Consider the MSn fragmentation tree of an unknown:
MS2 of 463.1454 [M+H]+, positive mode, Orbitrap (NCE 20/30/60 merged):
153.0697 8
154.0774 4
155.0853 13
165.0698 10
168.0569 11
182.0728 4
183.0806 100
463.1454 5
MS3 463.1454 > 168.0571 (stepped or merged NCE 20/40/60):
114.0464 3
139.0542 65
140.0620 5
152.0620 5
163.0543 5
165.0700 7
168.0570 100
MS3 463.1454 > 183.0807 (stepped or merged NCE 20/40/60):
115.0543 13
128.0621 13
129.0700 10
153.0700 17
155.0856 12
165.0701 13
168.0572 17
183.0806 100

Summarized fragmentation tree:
C21H21F6N2O3+ -(C9H13F6N2O2)-> C12H8O+
C21H21F6N2O3+ -(C8H10F6N2O2)-> C13H11O+
FORMULA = C21H20F6N2O3
SMILES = O=C(OC(C(F)(F)F)C(F)(F)F)N1CCN(Cc2cccc(Oc3ccccc3)c2)CC1
